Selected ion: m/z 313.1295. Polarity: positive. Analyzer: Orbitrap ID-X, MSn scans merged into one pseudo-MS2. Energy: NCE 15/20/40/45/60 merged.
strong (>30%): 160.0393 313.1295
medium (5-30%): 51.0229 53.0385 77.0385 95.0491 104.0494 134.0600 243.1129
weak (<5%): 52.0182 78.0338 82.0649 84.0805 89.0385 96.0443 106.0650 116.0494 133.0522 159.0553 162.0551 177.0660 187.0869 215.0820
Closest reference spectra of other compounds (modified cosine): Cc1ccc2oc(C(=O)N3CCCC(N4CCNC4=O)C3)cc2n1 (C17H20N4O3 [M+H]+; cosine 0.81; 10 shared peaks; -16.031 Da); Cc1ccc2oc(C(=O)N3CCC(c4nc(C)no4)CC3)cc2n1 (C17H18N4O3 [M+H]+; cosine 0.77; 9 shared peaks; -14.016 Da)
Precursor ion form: [M+H]+
State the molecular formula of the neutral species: C16H16N4O3
Which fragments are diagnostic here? 84.0805 = tetrahydropyridinium (piperidine type)
Q: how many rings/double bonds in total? 11
Q: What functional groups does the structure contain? amide; pyridine; piperidine; furan
Which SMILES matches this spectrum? Cc1ccc2oc(C(=O)N3CCCCC3c3ncon3)cc2n1
